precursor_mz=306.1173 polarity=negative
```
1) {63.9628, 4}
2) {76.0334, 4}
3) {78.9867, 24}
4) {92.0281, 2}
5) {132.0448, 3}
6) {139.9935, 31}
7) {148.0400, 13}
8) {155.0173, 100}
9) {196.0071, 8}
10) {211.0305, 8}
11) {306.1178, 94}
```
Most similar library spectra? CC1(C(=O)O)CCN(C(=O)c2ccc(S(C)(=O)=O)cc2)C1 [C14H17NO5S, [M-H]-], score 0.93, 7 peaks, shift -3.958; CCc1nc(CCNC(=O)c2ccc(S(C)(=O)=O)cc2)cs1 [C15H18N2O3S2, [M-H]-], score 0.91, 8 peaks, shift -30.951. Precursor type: [M-H]-. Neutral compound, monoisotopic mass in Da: 307.1242. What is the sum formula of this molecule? C16H21NO3S. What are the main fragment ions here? 155.0173 C7H7O2S-; 139.9935 C6H4O2S-; 78.9867 CH3O2S-. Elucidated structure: CS(=O)(=O)c1ccc(C(=O)NCCC2=CCCCC2)cc1. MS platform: Bruker timsTOF Pro 2. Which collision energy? 20/40/60 eV combined. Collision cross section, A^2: 180.5.
